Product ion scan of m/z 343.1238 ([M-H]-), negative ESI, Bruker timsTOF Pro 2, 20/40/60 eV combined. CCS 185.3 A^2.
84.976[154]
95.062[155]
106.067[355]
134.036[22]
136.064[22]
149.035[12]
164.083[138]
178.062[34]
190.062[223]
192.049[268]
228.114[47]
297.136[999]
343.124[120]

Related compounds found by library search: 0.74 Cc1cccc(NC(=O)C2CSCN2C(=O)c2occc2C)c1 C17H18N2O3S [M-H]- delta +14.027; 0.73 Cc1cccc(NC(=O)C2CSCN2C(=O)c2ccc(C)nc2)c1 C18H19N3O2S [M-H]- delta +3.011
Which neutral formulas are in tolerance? C17H20N4O2S (+1.1 ppm), C14H18F6N2O (-3.6 ppm), C13H16N10S (+8.9 ppm), C14H30ClO3PS (-9.0 ppm); 71 CHNOPSFCl formulas within 10 ppm
Chemical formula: C17H20N4O2S
Propose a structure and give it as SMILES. Cc1ccc(NC(=O)C2CSCN2C(=O)c2cnn(C)c2C)cc1
